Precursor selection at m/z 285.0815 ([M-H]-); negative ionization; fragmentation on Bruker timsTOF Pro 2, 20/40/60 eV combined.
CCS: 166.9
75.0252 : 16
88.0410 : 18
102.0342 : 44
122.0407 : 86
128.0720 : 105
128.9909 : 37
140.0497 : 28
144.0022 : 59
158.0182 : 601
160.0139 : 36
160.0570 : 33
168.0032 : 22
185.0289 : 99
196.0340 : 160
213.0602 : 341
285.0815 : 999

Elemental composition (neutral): C13H16ClFN2O2. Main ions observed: 213.0602 C10H11ClFN2-, 196.0340 C10H8ClFN-, 158.0182 C7H6ClFN-. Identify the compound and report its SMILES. CC(O)C(=O)NC1CCN(c2ccc(Cl)c(F)c2)C1.
